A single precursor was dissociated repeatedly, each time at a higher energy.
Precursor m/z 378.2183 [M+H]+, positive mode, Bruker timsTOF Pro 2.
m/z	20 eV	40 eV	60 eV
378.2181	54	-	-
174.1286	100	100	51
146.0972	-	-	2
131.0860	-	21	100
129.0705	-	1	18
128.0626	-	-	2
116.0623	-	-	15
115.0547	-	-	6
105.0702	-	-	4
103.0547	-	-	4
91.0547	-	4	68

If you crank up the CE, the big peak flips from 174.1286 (C12H16N+) to 131.0860 (C10H11+).
{"fragments": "174.1286 C12H16N+; 131.0860 C10H11+; 129.0705 C10H9+; 116.0623 C9H8+; 91.0547 C7H7+", "formula": "C23H27N3O2", "smiles": "CC(C(=O)Nc1ccccc1N1CCCC1=O)N1CCC(c2ccccc2)C1"}
